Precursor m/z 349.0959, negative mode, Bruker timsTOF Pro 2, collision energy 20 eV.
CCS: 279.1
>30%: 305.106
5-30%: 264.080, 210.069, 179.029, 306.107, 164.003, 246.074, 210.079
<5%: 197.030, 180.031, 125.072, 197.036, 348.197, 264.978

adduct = [M-H]-
candidate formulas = C17H19ClN2O4 (-0.5 ppm), C13H23ClF3O3P (+1.8 ppm), C10H18N6O6S (+6.6 ppm), C13H22F4O2S2 (+9.8 ppm); 110 CHNOPSFCl formulas within 10 ppm
formula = C17H19ClN2O4
precursor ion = C17H18ClN2O4-
rdbe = 9
smiles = Cc1noc(C)c1N(C)C(=O)CC(C)(C(=O)O)c1ccc(Cl)cc1
